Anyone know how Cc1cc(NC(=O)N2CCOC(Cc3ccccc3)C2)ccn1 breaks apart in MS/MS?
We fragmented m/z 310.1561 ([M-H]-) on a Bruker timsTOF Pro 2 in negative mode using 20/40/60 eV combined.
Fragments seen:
<pre>
310.156 [100]
107.061 [74]
91.055 [41]
84.045 [21]
176.107 [12]
146.095 [11]
146.100 [5]
119.051 [3]
</pre>
Ion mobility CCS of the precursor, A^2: 204.6
